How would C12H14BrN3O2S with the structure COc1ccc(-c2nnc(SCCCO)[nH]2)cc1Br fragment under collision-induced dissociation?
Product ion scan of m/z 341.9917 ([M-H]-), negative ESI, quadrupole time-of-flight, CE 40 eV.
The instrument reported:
| m/z | rel. int. | ion |
|---|---|---|
| 326.9706 | 8 | C11H10BrN3O2S- |
| 283.9499 | 10 | C9H7BrN3OS- |
| 282.9425 | 3 |  |
| 268.9274 | 34 |  |
| 239.9123 | 25 |  |
| 195.9396 | 100 |  |
| 78.9197 | 9 | Br- |
